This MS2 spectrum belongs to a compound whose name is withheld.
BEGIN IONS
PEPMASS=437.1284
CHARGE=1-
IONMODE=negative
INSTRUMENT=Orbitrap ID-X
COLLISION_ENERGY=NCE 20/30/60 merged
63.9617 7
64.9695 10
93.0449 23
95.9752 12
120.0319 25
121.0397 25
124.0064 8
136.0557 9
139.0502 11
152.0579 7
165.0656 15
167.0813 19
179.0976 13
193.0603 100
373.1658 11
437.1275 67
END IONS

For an [M-H]- ion, the uncharged species has mass 437.1284 + 1.0073 = 438.1357 Da.
Only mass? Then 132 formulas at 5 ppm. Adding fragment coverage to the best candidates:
C12H20F2N10O4S -0.2 ppm, 96%
C18H26F3N2O3PS +0.7 ppm, 96%
C13H24FN8O4PS -1.4 ppm, 96%
C19H23FN4O5S -3.7 ppm, 100%
Result: C19H23FN4O5S explains the most MS/MS signal at -3.7 ppm, RDBE 10.
The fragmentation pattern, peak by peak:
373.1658 C19H22FN4O3-, loss of sulfur dioxide (O2S)
193.0603 C9H9N2O3-, loss of C10H13FN2O2S
167.0813 C8H11N2O2-, loss of C11H11FN2O3S
165.0656 C8H9N2O2-, loss of C11H13FN2O3S
121.0397 C6H5N2O-, loss of C13H17FN2O4S
120.0319 C6H4N2O-, loss of C13H18FN2O4S
93.0449 C5H5N2-, loss of C14H17FN2O5S
Cleaved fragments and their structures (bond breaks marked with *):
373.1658 *N=C(C)C(=CN(*)CC(=O)N1CCN(c2ccc(F)cc2)CC1)C(=O)OCC
Pretty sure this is CCOC(=O)C1=CN(CC(=O)N2CCN(c3ccc(F)cc3)CC2)S(=O)(=O)N=C1C - formula checks out as C19H23FN4O5S.
